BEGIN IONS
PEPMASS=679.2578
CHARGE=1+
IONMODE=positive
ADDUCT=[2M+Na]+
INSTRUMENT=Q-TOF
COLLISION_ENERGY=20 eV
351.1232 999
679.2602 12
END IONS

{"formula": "C17H17FN4O2", "precursor_ion": "C34H34F2N8NaO4+"}
